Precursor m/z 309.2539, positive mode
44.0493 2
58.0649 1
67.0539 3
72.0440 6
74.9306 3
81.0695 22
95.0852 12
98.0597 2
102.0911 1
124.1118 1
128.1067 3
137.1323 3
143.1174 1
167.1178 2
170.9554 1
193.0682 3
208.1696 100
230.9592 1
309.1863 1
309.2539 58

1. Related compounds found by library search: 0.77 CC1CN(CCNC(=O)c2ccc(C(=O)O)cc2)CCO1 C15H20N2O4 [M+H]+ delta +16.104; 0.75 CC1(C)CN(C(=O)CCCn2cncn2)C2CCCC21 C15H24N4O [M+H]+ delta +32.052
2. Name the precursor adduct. [M+H]+
3. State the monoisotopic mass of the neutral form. 308.2464
4. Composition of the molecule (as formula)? C18H32N2O2
5. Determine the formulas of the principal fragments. 208.1696 C13H22NO+; 95.0852 C7H11+; 81.0695 C6H9+
6. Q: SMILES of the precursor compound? O=C(NCCN1CCC(O)CC1)C1CCCC2CCCCC21
7. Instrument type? Orbitrap ID-X
8. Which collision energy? NCE 20/45/60 merged
